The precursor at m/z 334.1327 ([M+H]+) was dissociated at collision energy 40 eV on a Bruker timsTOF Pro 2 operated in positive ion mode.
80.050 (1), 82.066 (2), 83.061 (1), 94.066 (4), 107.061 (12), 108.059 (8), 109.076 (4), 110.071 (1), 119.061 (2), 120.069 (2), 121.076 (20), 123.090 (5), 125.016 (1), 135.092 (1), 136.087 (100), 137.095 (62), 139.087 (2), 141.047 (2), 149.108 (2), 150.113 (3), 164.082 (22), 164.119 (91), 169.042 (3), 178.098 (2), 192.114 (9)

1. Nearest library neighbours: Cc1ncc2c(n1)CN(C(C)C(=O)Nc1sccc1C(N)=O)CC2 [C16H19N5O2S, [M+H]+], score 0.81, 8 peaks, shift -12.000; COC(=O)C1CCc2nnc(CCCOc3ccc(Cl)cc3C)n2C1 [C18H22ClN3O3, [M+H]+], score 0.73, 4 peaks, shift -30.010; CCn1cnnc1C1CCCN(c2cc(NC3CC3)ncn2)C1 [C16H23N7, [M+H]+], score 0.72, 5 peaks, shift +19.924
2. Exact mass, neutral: 333.1244
3. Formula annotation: C17H20ClN3O2
4. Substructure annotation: amide, benzene ring, pyrazole, aryl chloride
5. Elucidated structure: Cc1cc(OC(C)C(=O)Nc2c3c(nn2C)CCC3)ccc1Cl
